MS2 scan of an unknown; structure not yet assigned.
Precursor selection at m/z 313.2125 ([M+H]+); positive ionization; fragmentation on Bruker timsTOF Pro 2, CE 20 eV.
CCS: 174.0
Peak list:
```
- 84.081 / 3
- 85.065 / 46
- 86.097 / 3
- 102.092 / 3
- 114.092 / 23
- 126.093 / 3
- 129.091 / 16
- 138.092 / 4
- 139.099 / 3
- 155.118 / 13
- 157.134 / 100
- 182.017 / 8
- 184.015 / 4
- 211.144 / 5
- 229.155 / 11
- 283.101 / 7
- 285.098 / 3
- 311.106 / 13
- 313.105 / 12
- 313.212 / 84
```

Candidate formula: C16H28N2O4. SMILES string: CC(OCC1CCCO1)C(=O)N1C(C)C(=O)N(C)C(C)C1C.
